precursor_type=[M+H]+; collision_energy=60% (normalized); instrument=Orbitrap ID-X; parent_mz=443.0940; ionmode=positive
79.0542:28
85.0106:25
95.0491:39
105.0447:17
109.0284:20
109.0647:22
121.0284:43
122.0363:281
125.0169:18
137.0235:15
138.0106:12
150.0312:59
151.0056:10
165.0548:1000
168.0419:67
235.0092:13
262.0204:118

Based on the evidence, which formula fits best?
C21H19ClN4O3S
Which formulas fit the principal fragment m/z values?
262.0204 C12H9ClN3S+, 165.0548 C9H9O3+, 121.0284 C7H5O2+, 95.0491 C6H7O+
Ring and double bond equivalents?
14
Connectivity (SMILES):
COc1cccc(C(=O)NCCc2csc3nc(-c4ccc(Cl)cc4)nn23)c1OC
